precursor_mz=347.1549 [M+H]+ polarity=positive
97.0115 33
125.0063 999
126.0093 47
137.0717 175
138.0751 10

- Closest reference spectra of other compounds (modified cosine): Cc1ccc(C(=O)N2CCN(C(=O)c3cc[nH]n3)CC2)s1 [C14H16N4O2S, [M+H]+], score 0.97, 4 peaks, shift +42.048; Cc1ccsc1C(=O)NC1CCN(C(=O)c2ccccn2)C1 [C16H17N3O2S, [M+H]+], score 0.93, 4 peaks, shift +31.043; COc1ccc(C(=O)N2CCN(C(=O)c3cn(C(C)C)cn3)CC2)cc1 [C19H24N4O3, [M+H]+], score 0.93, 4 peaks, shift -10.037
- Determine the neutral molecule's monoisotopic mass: 346.1463
- Neutral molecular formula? C17H22N4O2S
- Peak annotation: 137.0717 C7H9N2O+, 125.0063 C6H5OS+, 97.0115 C5H5S+
- Please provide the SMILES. Cc1ccc(C(=O)N2CCN(C(=O)c3cc(C(C)C)[nH]n3)CC2)s1
- MS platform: Bruker timsTOF Pro 2
- Collision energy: 40 eV
- Collision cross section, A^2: 184.6
